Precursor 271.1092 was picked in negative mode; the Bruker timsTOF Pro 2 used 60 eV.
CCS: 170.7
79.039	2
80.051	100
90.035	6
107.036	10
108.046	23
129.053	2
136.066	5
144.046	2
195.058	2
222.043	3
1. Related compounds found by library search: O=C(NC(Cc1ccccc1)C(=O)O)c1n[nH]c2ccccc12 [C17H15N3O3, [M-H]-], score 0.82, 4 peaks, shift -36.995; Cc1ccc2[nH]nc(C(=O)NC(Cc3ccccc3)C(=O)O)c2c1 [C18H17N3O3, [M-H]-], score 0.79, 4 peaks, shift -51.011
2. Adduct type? [M-H]-
3. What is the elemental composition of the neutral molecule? C15H16N2O3
4. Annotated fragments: 222.043 C13H6N2O2-, 108.046 C6H6NO-, 90.035 C6H4N-, 80.051 C5H6N-
5. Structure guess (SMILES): COCc1cccc(NC(=O)c2ccn(C)c(=O)c2)c1
6. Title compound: N-[3-(methoxymethyl)phenyl]-1-methyl-2-oxo-1,2-dihydropyridine-4-carboxamide
